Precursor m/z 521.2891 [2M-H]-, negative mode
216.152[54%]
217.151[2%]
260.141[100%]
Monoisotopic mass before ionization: 261.1477
Anyone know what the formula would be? C14H19N3O2
Elemental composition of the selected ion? C28H37N6O4-
Can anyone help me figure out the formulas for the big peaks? 260.141 C14H18N3O2-; 216.152 C13H18N3-
Elucidated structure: Cc1cc(N2CCCC(C(=O)O)C2)nc(C2CC2)n1
MS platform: Bruker timsTOF Pro 2
Energy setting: 40 eV
Collision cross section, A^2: 230.6
